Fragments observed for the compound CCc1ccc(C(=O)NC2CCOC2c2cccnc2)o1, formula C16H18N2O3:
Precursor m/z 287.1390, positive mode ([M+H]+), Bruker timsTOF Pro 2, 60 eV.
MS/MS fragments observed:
mz,intensity
123.0448,999
80.0500,292
148.0763,192
130.0659,170
131.0502,160
79.0419,139
77.0390,117
103.0547,110
93.0576,108
92.0497,99
118.0658,87
108.0214,81
133.0533,76
108.0448,75
120.0813,67
91.0549,66
110.0605,59
121.0652,57
78.0343,54
117.0581,37
